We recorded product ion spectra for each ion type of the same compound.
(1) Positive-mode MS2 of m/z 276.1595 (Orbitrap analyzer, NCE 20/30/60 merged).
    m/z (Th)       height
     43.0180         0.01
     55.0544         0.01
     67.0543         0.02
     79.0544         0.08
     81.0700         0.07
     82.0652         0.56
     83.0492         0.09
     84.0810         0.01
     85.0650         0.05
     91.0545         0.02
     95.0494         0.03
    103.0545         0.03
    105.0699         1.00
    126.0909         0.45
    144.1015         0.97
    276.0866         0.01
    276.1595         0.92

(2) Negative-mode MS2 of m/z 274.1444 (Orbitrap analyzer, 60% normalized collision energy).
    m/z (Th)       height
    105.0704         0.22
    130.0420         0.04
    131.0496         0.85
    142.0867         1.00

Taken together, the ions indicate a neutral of 275.1522 from 276.1595 as [M+H]+, 275.1517 from 274.1444 as [M-H]-.
Top-ranked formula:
C16H21NO3
Assign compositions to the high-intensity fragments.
from the [M-H]- precursor, 142.0867 C7H12NO2-; 131.0496 C9H7O-; 130.0420 C9H6O-; 105.0704 C8H9-
What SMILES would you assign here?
Cc1ccccc1CC(=O)N1CCC(CC(=O)O)CC1
